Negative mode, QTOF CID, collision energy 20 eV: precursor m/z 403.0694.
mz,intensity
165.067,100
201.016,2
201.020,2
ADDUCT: [M-H]-
CANDIDATE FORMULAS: C20H18ClFN2O2S (+1.3 ppm), C11H14FN8O6P (+2.2 ppm), C20H21ClN2OS2 (-4.2 ppm), C16H19ClF5O2P (+8.8 ppm), C14H16F4O9 (+9.0 ppm); 242 CHNOPSFCl formulas within 10 ppm
FORMULA: C20H18ClFN2O2S
SMILES: O=C1CC2(CN1)CC(NC(=O)c1c(F)cccc1Sc1ccc(Cl)cc1)C2
